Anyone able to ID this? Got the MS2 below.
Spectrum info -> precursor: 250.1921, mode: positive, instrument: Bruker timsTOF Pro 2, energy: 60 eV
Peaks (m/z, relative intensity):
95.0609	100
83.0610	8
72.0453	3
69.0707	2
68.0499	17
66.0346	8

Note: [M+H]+ assumed; M = 250.1921 - 1.0073 = 249.1848 Da.
We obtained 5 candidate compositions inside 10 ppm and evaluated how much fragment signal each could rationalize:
C14H23N3O +2.9 ppm, 100%
C12H28NO2P -3.8 ppm, 76%
C7H20FN9 +9.0 ppm, 20%
m/z 83.0610 fits C4H7N2+ from C14H23N3O but has no sub-formula in C12H28NO2P.
The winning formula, C14H23N3O, shows a +2.9 ppm deviation and RDBE 5.
Major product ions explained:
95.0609 C5H7N2+, loss of C9H17NO
83.0610 C4H7N2+, loss of C10H17NO
68.0499 C4H6N+, loss of C10H18N2O
66.0346 C4H4N+, loss of C10H20N2O
Suggested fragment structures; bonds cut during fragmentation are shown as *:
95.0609 *Cc1c[nH]nc1C
83.0610 *c1c[nH]nc1C
Confirmed: C1CCC(CCC)C1C(=O)NCc1c[nH]nc1C (C14H23N3O).
